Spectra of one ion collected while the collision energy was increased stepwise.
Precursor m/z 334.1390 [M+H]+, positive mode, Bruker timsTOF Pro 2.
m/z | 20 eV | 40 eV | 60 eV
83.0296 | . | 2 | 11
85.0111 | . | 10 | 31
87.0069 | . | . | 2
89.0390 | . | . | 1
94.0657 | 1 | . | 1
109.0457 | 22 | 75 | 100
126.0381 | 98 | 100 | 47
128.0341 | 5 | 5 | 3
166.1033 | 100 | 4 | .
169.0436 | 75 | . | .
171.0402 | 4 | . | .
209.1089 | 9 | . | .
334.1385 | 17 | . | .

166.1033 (C10H13FN+) is most intense at low collision energy but is overtaken by 109.0457 (C7H6F+) at high collision energy.
FORMULA	C17H20FN3OS
SMILES	Cc1nc(C(C)NC(=O)N(Cc2ccccc2F)C2CC2)cs1
